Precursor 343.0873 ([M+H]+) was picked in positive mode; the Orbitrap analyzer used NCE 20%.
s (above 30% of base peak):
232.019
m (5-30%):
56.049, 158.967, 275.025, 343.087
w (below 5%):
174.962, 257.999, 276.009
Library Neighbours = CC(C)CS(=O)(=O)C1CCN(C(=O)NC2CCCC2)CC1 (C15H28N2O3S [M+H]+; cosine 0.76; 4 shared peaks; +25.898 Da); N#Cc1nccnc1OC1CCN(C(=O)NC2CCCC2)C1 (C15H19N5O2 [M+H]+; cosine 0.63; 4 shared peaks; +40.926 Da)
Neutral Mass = 342.0805
Formula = C15H19ClN2O3S
Smiles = c1cc(Cl)ccc1S(=O)(=O)C1CN(C(=O)NC2CCCC2)C1
